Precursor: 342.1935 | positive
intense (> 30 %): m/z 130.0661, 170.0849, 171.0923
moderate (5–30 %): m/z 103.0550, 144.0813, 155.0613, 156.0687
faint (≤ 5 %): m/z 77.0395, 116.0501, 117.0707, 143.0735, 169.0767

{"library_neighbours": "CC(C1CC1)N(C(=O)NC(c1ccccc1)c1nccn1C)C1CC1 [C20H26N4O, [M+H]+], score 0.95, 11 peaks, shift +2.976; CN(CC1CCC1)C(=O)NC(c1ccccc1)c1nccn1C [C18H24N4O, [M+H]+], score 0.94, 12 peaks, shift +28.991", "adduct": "[M+H]+", "candidate_formulas": "C18H23N5O2 (+3.1 ppm), C10H28ClN9S (-4.3 ppm), C15H27N5O2S (-6.8 ppm), C23H23N3 (-8.7 ppm); 30 CHNOPSFCl formulas within 10 ppm", "formula": "C18H23N5O2", "precursor_ion": "C18H24N5O2+", "diagnostic_ions": "77.0395 = phenyl", "name": "4-acetyl-N-[(1-methyl-1H-imidazol-2-yl)(phenyl)methyl]piperazine-1-carboxamide", "smiles": "N(C(=O)N1CCN(C(C)=O)CC1)C(c1ccccc1)c1nccn1C", "instrument": "Bruker timsTOF Pro 2", "collision_energy": "60 eV", "ccs": "175.2"}
